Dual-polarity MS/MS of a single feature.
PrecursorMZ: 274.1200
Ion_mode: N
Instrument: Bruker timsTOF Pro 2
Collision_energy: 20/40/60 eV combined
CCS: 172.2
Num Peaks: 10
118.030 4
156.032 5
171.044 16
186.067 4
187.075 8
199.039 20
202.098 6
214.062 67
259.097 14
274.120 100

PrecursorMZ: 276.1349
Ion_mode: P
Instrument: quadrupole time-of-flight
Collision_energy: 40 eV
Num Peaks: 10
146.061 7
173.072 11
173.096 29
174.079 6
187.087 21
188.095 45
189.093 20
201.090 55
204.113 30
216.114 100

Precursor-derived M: 275.1273 from 274.1200 as [M-H]-; 275.1276 from 276.1349 as [M+H]+.
{"formula": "C14H17N3O3", "fragments": "from the [M-H]- precursor, 259.097 C13H13N3O3-; 214.062 C11H8N3O2-; 202.098 C11H12N3O-; 186.067 C10H8N3O-", "smiles": "COc1cccc(-c2cc(NC(=O)COC)n(C)n2)c1", "name": "2-methoxy-N-[3-(3-methoxyphenyl)-1-methyl-1H-pyrazol-5-yl]acetamide"}
